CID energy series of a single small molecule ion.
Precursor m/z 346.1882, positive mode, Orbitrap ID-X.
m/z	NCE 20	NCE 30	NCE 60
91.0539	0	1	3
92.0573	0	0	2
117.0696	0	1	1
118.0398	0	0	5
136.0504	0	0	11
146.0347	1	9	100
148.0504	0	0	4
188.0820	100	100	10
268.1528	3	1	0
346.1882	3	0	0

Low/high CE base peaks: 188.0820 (C10H10N3O+) / 146.0347 (C7H4N3O+).
Q: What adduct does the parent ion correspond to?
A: [M+H]+
Q: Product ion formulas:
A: 188.0820 C10H10N3O+; 146.0347 C7H4N3O+
Q: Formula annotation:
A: C17H23N5O3
Q: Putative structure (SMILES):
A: COCC(=O)N1CCN(C(=O)c2cnc3c(cnn3C(C)C)c2)CC1
